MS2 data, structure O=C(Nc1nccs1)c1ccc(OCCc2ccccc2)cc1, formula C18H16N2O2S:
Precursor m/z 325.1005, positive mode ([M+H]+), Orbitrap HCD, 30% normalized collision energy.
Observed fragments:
{105.069, 999} C8H9+
{121.028, 148} C7H5O2+
{225.091, 971} C15H13O2+
